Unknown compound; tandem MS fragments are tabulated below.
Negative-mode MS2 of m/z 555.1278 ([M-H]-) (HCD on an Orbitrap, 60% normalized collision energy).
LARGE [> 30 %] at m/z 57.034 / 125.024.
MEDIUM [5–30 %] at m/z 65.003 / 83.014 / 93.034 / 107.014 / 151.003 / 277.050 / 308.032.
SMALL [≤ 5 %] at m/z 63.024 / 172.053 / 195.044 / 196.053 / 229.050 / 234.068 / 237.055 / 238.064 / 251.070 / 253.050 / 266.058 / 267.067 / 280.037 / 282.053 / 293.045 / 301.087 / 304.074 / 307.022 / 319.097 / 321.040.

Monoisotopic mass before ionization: 556.1369
Which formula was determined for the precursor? C31H23O10-
Fragment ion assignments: 151.003 C7H3O4-; 125.024 C6H5O3-; 57.034 C3H5O-
m/z 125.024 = C6H5O3-
If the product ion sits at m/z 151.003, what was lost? C24H20O6
Deduce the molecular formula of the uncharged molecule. C31H24O10
Degrees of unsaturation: 20
Chemical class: Biflavonoids and polyflavonoids
What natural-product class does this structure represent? Shikimates and Phenylpropanoids > Flavonoids > Flavanones
Substructure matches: ketone; phenol; methoxy; benzene ring
Library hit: Sikokianin C
Any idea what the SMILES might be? COc1ccc(C2Oc3cc(O)cc(O)c3C(=O)C2C2C(=O)c3c(O)cc(O)cc3OC2c2ccc(O)cc2)cc1
